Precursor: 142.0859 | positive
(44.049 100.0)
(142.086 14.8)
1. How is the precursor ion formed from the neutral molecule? [M+H]+
2. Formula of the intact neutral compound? C7H11NO2
3. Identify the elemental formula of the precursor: C7H12NO2+
4. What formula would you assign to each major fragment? 44.049 C2H6N+
5. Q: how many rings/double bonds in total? 3
6. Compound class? Alkaloids and derivatives
7. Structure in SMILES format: CN1CCC=C(C(=O)O)C1
8. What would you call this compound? Arecaidine
9. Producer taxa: Areca catechu
10. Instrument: Orbitrap ID-X
11. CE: NCE 30%
